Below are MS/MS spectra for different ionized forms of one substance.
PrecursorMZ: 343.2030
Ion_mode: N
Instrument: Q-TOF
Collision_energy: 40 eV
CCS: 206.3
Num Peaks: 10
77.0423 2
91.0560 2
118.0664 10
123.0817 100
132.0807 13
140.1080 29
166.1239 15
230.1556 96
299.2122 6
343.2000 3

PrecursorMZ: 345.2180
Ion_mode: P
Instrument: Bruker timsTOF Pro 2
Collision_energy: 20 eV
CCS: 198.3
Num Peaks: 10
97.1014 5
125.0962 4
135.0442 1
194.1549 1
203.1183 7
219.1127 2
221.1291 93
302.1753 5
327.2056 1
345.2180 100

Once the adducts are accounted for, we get 344.2103 from 343.2030 as [M-H]-, 344.2107 from 345.2180 as [M+H]+.
Question: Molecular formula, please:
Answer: C20H28N2O3
Question: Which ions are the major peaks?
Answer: from the [M+H]+ precursor, 302.1753 C18H24NO3+, 221.1291 C12H17N2O2+, 203.1183 C12H15N2O+, 125.0962 C8H13O+, 97.1014 C7H13+
Question: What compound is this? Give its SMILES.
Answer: O=C(O)c1ccc(CN2CCN(C(=O)CC3CCCCC3)CC2)cc1
Question: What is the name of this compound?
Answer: 4-{[4-(2-cyclohexylacetyl)piperazin-1-yl]methyl}benzoic acid
